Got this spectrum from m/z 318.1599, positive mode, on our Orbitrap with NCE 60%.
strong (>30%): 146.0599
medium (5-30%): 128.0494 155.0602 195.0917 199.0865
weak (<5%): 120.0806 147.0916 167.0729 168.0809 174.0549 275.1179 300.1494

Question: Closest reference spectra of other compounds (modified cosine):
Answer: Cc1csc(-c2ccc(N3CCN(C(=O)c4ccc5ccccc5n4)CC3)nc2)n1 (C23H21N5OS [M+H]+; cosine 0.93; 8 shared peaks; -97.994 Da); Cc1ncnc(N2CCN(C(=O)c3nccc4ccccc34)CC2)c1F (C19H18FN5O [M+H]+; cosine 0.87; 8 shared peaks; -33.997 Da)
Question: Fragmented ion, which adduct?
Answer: [M+H]+
Question: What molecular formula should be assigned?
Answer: C20H19N3O
Question: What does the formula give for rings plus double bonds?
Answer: 13
Question: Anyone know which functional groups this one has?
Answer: amide, aniline nitrogen, benzene ring, pyridine, piperazine
Question: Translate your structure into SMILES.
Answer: O=C(c1ccc2ccccc2n1)N1CCN(c2ccccc2)CC1
